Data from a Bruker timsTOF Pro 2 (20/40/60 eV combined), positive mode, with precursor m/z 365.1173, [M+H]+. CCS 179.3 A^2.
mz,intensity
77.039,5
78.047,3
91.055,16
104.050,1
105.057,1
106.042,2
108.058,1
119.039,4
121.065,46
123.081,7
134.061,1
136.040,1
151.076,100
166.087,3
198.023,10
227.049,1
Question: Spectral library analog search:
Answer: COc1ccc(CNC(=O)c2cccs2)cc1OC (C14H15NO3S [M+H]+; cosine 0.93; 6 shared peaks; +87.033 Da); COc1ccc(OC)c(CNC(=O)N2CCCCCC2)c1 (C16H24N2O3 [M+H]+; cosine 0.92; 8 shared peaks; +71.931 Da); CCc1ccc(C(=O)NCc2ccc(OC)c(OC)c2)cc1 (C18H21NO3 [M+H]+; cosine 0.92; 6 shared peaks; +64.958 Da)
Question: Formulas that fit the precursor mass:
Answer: C17H20N2O5S (+2.0 ppm), C15H22F2N2O2S2 (+2.6 ppm), C18H21FN2OS2 (+5.7 ppm), C13H22FN4O3PS (-9.3 ppm); 124 CHNOPSFCl formulas within 10 ppm
Question: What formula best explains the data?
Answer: C17H20N2O5S
Question: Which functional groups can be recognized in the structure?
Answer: amide; methoxy; aniline nitrogen; sulfonamide; benzene ring
Question: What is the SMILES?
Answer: COc1ccc(OC)c(CNC(=O)c2ccccc2NS(C)(=O)=O)c1
Question: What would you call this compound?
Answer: N-[(2,5-dimethoxyphenyl)methyl]-2-methanesulfonamidobenzamide
